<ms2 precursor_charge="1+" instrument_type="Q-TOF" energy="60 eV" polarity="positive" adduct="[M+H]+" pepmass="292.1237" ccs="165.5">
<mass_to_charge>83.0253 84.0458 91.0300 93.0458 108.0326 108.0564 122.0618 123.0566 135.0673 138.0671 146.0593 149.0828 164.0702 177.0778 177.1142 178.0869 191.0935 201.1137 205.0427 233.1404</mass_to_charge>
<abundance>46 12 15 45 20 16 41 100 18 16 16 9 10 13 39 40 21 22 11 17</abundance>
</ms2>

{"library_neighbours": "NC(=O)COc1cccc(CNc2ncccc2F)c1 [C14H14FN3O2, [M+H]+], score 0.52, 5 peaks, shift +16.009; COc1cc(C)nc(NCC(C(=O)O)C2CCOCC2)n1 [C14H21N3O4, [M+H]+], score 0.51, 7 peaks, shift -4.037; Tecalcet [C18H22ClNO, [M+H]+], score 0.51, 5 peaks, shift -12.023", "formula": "C13H17N5OS", "smiles": "COc1cc(C)nc(Sc2nnc3n2CCCCC3)n1"}
